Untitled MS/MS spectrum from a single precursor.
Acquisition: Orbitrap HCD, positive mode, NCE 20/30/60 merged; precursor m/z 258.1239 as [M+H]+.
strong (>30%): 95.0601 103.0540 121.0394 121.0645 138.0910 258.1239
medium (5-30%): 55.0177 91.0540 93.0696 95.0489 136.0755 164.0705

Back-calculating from [M+H]+, 258.1239 - 1.0073 yields a neutral mass of 257.1166 Da.
Mass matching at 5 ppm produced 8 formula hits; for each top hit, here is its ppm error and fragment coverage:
C6H17ClFN7O -0.4 ppm, 56%
C14H15N3O2 +0.8 ppm, 100%
C11H16FN3O3 -3.7 ppm, 100%
Fragment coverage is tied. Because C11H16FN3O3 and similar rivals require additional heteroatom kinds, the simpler C14H15N3O2 is chosen (+0.8 ppm; RDBE 9).
Product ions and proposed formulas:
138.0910 C8H12NO+, loss of C6H4N2O
121.0645 C8H9O+, loss of C6H7N3O
121.0394 C6H5N2O+, loss of C8H11NO
103.0540 C8H7+, loss of C6H9N3O2
95.0601 C5H7N2+, loss of C9H9NO2
95.0489 C6H7O+, loss of C8H9N3O
93.0696 C7H9+, loss of C7H7N3O2
91.0540 C7H7+, loss of C7H9N3O2
55.0177 C3H3O+, loss of C11H13N3O
Explained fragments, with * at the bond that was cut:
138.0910 *N1CCCC1c1ccco1
121.0645 *CCCC(*)c1ccco1
121.0394 *C(=O)Nc1ccncc1
95.0601 *Nc1ccncc1
Identification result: 2-(furan-2-yl)-N-(pyridin-4-yl)pyrrolidine-1-carboxamide (C14H15N3O2) with SMILES O=C(Nc1ccncc1)N1CCCC1c1ccco1.
Stereoisomers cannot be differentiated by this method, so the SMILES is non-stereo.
